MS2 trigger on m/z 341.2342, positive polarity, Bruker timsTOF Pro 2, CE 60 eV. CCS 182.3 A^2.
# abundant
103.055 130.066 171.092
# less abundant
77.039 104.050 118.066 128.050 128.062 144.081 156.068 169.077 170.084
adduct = [M+H]+
formula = C20H28N4O
groups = secondary amine; tertiary amine; benzene ring; piperidine; pyrazole
smiles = Cc1nn(-c2ccccc2)cc1CNC1CCN(C2CCOC2)CC1
